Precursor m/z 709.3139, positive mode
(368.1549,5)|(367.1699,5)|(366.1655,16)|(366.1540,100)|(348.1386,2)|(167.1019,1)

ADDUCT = [2M+Na]+
NEUTRAL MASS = 343.1620
FORMULA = C15H20F3N5O
INSTRUMENT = Bruker timsTOF Pro 2
COLLISION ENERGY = 60 eV
CCS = 287.8
